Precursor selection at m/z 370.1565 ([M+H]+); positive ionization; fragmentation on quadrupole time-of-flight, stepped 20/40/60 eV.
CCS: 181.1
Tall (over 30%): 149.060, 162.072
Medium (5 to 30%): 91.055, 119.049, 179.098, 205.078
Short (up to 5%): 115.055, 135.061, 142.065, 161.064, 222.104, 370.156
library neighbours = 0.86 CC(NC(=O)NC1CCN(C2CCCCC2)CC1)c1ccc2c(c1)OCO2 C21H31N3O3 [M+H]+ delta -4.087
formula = C20H20FN3O3
fragments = 222.104 C11H13FN3O+; 205.078 C11H10FN2O+; 179.098 C10H12FN2+; 162.072 C10H9FN+; 149.060 C9H9O2+; 119.049 C8H7O+; 91.055 C7H7+
smiles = CC(NC(=O)NCCc1c[nH]c2ccc(F)cc12)c1ccc2c(c1)OCO2
